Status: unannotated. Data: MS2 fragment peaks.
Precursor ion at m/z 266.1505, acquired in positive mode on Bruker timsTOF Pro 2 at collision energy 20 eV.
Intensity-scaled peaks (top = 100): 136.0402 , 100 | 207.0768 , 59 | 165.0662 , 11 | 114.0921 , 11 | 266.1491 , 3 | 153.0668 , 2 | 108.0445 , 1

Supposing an [M+H]+ ion, M works out to 266.1505 - 1.0073 = 265.1432 Da.
At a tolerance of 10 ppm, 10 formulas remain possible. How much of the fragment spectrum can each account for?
C10H20FN3O4 -2.1 ppm, 6%
C13H19N3O3 +2.2 ppm, 61%
C11H24NO4P -4.0 ppm, 6%
C8H20ClN7O +5.4 ppm, 44%
C7H20N7O2P +6.1 ppm, 44%
In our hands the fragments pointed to C13H19N3O3: +2.2 ppm, RDBE 6.
The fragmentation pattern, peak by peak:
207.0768 C10H11N2O3+, loss of C3H9N
165.0662 C8H9N2O2+, loss of C5H11NO
136.0402 C7H6NO2+, loss of C6H14N2O
114.0921 C6H12NO+, loss of C7H8N2O2
Explained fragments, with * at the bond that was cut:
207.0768 *C(=O)CCNC(=O)c1ccc(OC)nc1
165.0662 *CNC(=O)c1ccc(OC)nc1
136.0402 *C(=O)c1ccc(OC)nc1
114.0921 *CCC(=O)NCCC
Final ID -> CCCNC(=O)CCNC(=O)c1ccc(OC)nc1 | C13H19N3O3
